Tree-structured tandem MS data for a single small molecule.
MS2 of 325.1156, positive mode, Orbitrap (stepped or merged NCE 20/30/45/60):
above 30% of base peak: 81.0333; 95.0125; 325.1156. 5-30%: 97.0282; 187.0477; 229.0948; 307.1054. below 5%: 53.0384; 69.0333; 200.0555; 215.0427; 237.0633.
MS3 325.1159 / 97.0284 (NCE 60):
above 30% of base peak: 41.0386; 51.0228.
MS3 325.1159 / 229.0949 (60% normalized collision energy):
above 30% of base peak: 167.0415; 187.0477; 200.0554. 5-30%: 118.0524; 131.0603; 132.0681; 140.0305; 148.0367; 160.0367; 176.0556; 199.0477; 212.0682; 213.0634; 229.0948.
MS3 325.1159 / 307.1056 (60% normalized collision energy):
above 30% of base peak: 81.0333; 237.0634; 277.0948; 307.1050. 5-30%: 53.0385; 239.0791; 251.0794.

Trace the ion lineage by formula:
C16H16F3N2O2+, minus C11H11F3N2 gives C5H5O2+
C16H16F3N2O2+, minus C5H4O2 gives C11H12F3N2+
C16H16F3N2O2+, minus H2O gives C16H14F3N2O+
Adduct	[M+H]+
Formula	C16H15F3N2O2
Smiles	N1(c2ccc(C(F)(F)F)cc2NC(=O)c2ccco2)CCCC1
